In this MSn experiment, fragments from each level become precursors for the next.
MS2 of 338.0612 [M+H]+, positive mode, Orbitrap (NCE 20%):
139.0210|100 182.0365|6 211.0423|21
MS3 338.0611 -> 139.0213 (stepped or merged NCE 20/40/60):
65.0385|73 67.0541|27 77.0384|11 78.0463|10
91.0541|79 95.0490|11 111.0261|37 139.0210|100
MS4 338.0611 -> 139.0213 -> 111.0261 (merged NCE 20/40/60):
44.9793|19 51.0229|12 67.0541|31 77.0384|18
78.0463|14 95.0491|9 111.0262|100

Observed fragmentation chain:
C16H17ClNO3S+ -(C9H10ClNO2)-> C7H7OS+ -(CO)-> C6H7S+
formula	C16H16ClNO3S
smiles	Cc1ccc(S(=O)(=O)CCC(=O)Nc2ccc(Cl)cc2)cc1
